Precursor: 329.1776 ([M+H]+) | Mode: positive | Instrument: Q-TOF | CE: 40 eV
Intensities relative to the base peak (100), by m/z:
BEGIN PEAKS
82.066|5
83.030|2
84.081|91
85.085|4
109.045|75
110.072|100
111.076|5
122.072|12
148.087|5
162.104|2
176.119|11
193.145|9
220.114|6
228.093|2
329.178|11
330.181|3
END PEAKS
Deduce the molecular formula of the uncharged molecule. C18H21FN4O. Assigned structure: c1cc(F)cc(CC(=O)N2CCC(Nc3ccc(C)nn3)CC2)c1.
